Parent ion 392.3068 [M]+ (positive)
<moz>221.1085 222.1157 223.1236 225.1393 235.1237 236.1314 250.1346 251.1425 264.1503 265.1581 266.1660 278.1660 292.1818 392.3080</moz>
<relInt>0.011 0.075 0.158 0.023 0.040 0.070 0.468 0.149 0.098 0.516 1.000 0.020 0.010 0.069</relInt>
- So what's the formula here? C26H38N3+
- Name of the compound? 3,6-Bis(dimethylamino)-10-nonylacridinium
- Putative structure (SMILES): CCCCCCCCC[n+]1c2cc(N(C)C)ccc2cc2ccc(N(C)C)cc21
- Instrument: Orbitrap ID-X
- Which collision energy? 60% (normalized)
